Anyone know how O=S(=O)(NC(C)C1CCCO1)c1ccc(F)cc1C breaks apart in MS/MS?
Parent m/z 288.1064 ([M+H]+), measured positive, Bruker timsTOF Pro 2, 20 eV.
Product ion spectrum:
99.081; 100 "C6H11O+" / 81.070; 9 "C6H9+" / 98.097; 6 "C6H12N+" / 173.008; 6 "C7H6FO2S+" / 288.107; 4 "C13H19FNO3S+" / 157.013; 3 "C7H6FOS+" /
178.053; 3 "C6H12NO3S+" / 216.051; 2 "C9H11FNO2S+" / 190.033; 2 "C10H8NOS+"
